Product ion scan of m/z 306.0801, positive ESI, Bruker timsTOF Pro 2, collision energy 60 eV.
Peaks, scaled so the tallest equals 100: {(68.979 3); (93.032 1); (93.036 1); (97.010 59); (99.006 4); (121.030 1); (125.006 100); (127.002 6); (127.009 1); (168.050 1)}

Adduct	[M+H]+
Formula	C15H15NO4S
Groups	carboxylic acid, amide, benzene ring, thiophene
Smiles	C(=O)(O)c1ccc(OCCNC(=O)c2cscc2C)cc1
